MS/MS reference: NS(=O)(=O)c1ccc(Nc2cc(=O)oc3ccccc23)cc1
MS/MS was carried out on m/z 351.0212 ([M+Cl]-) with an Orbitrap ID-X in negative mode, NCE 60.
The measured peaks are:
strong (>30%): 236.0718 [C15H10NO2-] 235.0639 197.0024 117.0342 [C8H5O-]
medium (5-30%): 315.0454 [C15H11N2O4S-] 238.0509 195.0230 133.0404 77.9650 [NO2S-]
